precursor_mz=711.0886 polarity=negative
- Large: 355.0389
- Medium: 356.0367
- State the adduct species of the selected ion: [2M-H]-
- What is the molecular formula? C14H13FN2O6S
- Ring/double-bond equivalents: 9
- Instrument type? Bruker timsTOF Pro 2
- Energy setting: 40 eV
- Collision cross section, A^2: 230.8
